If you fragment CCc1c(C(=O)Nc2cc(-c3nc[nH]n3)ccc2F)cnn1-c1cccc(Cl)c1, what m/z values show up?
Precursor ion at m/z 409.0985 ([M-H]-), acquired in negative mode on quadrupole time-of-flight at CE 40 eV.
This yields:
126.0124 = 7, 177.0580 = 9 C8H6FN4-, 196.0503 = 3 C11H6N3O-, 203.0376 = 28 C9H4FN4O-, 205.0539 = 8 C11H10ClN2-, 223.0495 = 3, 224.0577 = 15, 230.0493 = 4 C12H9ClN3-, 262.0744 = 8, 279.1005 = 11 C14H11N6O-, 338.0937 = 11, 353.1149 = 12 C20H13N6O-, 373.0622 = 15 C19H10ClN6O-, 374.0681 = 13 C19H11ClN6O-, 389.0938 = 100 C20H14ClN6O-
Ion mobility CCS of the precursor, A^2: 190.5
